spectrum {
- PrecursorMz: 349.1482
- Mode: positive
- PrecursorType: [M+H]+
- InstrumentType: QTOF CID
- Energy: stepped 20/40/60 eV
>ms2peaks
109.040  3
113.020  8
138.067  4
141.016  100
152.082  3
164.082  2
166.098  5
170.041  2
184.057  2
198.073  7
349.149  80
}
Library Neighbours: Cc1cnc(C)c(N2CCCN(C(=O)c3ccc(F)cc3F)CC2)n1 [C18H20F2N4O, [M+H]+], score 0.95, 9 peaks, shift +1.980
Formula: C17H18F2N4O2
Fragments: 198.073 C10H10F2NO+, 166.098 C8H12N3O+, 152.082 C7H10N3O+, 141.016 C7H3F2O+, 138.067 C6H8N3O+, 113.020 C6H3F2+, 109.040 C5H5N2O+
Rdbe: 10
Smiles: COc1ccnc(N2CCCN(C(=O)c3c(F)cccc3F)CC2)n1
